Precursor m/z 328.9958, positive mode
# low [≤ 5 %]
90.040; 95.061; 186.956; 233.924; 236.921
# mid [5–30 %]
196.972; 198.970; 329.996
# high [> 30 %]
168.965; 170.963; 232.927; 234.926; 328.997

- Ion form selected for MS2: [M+H]+
- Best-fit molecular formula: C12H13BrN2O2S
- Determine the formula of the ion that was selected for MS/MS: C12H14BrN2O2S+
- Does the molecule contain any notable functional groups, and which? benzene ring; pyrazole; aryl bromide
- Molecular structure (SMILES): Cc1cc(C)n(S(=O)(=O)c2cc(Br)ccc2C)n1
- Best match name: 1-(5-bromo-2-methylbenzenesulfonyl)-3,5-dimethyl-1H-pyrazole
- Instrument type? Bruker timsTOF Pro 2
- Which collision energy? 20 eV
- Collision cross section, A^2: 159.5
